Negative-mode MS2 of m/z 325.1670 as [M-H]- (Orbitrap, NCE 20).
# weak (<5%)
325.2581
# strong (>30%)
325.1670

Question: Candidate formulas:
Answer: C18H22N4O2 (0.0 ppm), C18H30OS2 (+1.4 ppm), C13H22F4N4O (+4.0 ppm), C15H28F2O3S (+4.8 ppm); 17 CHNOPSFCl formulas within 5 ppm
Question: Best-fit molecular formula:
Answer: C18H22N4O2
Question: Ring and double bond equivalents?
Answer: 10
